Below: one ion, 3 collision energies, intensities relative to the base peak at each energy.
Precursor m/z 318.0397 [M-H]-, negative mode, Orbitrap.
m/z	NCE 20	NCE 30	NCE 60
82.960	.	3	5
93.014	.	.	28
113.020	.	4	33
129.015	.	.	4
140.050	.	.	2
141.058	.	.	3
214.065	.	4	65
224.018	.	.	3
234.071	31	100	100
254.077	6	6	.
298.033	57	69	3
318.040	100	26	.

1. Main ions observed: 298.033 C16H9FNO2S-; 113.020 C6H3F2-; 93.014 C6H2F-
2. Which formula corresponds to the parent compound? C16H11F2NO2S
3. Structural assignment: O=S(=O)(Nc1ccc2ccccc2c1)c1c(F)cccc1F
